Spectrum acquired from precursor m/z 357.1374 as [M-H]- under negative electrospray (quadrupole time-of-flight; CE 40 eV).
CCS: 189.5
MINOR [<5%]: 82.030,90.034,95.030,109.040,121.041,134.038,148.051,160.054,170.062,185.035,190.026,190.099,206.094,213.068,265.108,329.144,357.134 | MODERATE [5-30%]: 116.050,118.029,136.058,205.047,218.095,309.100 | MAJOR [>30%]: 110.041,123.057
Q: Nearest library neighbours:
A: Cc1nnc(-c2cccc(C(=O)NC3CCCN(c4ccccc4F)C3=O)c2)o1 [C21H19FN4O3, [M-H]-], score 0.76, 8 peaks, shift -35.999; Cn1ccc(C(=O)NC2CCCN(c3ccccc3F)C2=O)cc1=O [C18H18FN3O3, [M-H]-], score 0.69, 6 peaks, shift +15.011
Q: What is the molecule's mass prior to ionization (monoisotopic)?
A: 358.1441
Q: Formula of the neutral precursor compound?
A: C18H19FN4O3
Q: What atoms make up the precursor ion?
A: C18H18FN4O3-
Q: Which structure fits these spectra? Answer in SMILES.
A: c1(F)ccccc1N1CCCC(NC(=O)c2cc(C(N)=O)cn2C)C1=O
